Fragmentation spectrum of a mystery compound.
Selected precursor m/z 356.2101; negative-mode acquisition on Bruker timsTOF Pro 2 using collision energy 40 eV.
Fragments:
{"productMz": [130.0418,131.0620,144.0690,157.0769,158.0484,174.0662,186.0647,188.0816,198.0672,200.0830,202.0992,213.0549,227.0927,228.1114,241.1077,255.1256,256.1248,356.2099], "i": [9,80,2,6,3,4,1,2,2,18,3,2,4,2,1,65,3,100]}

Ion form [M-H]-; neutral M computed as 356.2101 + 1.0073 = 357.2174.
formula_candidates=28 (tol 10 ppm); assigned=C19H27N5O2; error=+2.5 ppm; rdbe=9
Candidate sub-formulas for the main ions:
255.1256 C14H15N4O-, loss of C5H11NO
227.0927 C12H11N4O-, loss of C7H15NO
200.0830 C11H10N3O-, loss of C8H16N2O
174.0662 C9H8N3O-, loss of C10H18N2O
131.0620 C8H7N2-, loss of C11H19N3O2
130.0418 C7H4N3-, loss of C12H22N2O2
The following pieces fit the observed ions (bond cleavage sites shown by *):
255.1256 *CN1CCN(C(=O)c2n[nH]c3ccc(C)cc23)CC1
227.0927 *c1ccc2[nH]nc(C(=O)N3CCN(*)CC3)c2c1
174.0662 *N(*)C(=O)c1n[nH]c2ccc(C)cc12
131.0620 *c1n[nH]c2ccc(C)cc12
Top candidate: N,N-diethyl-2-[4-(5-methyl-1H-indazole-3-carbonyl)piperazin-1-yl]acetamide, C19H27N5O2, SMILES C(=O)(c1n[nH]c2ccc(C)cc12)N1CCN(CC(=O)N(CC)CC)CC1
